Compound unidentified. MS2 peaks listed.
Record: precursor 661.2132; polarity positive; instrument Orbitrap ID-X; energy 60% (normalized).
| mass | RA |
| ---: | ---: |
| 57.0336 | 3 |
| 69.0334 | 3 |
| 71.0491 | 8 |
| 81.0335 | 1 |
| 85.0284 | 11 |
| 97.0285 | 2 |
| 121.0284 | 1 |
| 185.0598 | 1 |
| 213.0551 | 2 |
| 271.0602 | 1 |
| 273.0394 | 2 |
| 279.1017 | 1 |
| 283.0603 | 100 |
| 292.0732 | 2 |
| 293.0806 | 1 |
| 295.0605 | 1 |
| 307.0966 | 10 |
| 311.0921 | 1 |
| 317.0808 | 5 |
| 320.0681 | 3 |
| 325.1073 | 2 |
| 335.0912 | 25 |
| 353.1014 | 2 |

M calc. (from [M+H]+): 661.2132 - 1.0073 = 660.2059 Da
568 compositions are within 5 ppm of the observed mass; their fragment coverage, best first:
C34H30F6N2O5 0.0 ppm, 100%
C35H39Cl2FO7 +0.4 ppm, 100%
C32H36O15 +0.8 ppm, 100%
Candidate C32H36O15 preferred (+0.8 ppm, RDBE 15); candidates such as C34H30F6N2O5 achieve the same coverage only with more heteroatom kinds.
Product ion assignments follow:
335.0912 C20H15O5+, loss of C12H22O10
320.0681 C19H12O5+, loss of C13H25O10
317.0808 C20H13O4+, loss of C12H24O11
307.0966 C19H15O4+, loss of C13H22O11
283.0603 C16H11O5+, loss of C16H26O10
85.0284 C4H5O2+, loss of C28H32O13
71.0491 C4H7O+, loss of C28H30O14
69.0334 C4H5O+, loss of C28H32O14
To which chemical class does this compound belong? Isoflavans
Formula C32H36O15 - structure c1(O)c2c(cc3occ(-c4ccc(O)cc4)c(=O)c13)OC(C)(COC1OC(COC3OC(C)C(O)C(O)C3O)C(O)C(O)C1O)C=C2.
